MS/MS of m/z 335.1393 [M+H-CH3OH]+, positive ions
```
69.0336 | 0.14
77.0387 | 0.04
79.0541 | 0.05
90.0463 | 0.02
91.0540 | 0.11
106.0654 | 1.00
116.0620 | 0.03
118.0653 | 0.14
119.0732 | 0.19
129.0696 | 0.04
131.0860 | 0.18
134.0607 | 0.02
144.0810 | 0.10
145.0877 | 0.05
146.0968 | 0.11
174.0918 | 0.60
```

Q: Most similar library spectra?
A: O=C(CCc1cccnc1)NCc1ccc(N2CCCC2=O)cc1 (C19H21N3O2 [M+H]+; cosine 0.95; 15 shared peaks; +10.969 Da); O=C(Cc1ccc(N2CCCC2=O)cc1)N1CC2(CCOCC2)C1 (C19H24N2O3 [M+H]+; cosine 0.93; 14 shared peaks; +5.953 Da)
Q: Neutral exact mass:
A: 366.1580
Q: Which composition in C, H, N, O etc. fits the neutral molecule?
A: C21H22N2O4
Q: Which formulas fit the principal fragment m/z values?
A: 174.0918 C11H12NO+, 131.0860 C10H11+, 119.0732 C8H9N+, 106.0654 C7H8N+, 69.0336 C4H5O+
Q: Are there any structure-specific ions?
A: 91.0540 = benzyl/tropylium; 77.0387 = phenyl
Q: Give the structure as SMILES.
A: COC(=O)c1c(C)cccc1NC(=O)Cc1ccc(N2CCCC2=O)cc1
Q: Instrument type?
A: Bruker timsTOF Pro 2
Q: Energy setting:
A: 60 eV
Q: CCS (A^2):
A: 182.4
